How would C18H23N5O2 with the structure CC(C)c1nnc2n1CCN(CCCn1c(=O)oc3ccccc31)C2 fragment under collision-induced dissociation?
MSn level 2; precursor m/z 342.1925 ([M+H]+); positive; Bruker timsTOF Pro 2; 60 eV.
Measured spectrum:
MAJOR, 30-100%: 77.0384; 148.0394. MODERATE, 5-30%: 104.0497; 117.0584; 176.0717; 124.0863; 165.1126; 138.1029; 123.0808. MINOR, 0-5%: 112.0867; 70.0651; 126.1044.
